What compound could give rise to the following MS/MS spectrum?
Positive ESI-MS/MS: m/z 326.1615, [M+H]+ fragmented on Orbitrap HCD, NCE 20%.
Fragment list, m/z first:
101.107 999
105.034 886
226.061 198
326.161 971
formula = C17H19N5O2
smiles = O=C(c1ccccc1)N1CCCN(C(=O)c2nccnc2N)CC1
